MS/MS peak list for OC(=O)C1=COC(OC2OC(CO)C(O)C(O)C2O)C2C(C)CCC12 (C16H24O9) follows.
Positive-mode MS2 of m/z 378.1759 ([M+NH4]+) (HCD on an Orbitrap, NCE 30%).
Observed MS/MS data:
111.0802 6
135.0800 11
137.0960 22
151.0754 9
153.0911 12
163.0751 43
181.0860 100
199.0965 38
